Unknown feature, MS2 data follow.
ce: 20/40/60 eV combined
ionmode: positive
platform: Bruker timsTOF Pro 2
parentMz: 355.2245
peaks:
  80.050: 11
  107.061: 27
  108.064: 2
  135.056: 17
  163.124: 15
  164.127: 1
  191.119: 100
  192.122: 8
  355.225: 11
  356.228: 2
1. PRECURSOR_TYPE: [M+H]+
2. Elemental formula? C19H26N6O
3. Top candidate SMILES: c1(C2CC2)c(C(=O)N2CCN(c3cccnn3)CC2)cnn1CC(C)C
